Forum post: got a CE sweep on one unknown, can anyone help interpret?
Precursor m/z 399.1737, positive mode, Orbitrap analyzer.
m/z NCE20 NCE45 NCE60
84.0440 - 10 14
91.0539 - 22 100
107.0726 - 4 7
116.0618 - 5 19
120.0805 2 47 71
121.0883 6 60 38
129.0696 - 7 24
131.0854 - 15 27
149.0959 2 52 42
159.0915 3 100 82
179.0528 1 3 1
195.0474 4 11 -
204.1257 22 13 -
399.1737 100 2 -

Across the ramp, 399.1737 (C22H27N2O3S+) is the base peak at the low end and 91.0539 (C7H7+) at the high end.
1. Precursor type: [M+H]+
2. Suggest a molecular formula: C22H26N2O3S
3. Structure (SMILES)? Cc1ccc(N2CC(CNS(=O)(=O)c3ccc4c(c3)CCCC4)CC2=O)cc1
